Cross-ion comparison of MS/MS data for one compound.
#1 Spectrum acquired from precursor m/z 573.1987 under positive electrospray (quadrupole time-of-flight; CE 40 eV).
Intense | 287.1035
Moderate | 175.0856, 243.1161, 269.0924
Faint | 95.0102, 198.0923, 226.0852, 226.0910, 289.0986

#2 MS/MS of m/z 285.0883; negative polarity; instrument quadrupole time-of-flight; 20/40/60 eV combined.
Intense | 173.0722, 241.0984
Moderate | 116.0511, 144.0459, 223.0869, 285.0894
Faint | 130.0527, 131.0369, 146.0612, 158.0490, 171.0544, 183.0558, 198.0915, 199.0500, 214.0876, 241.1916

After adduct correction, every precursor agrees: 286.0957 from 573.1987 as [2M+H]+; 286.0956 from 285.0883 as [M-H]-.
{"formula": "C15H14N2O4", "fragments": "from the [2M+H]+ precursor, 287.1035 C15H15N2O4+, 269.0924 C15H13N2O3+, 175.0856 C10H11N2O+", "smiles": "O=C(O)C1(C(=O)NCc2cc(=O)[nH]c3ccccc23)CC1"}
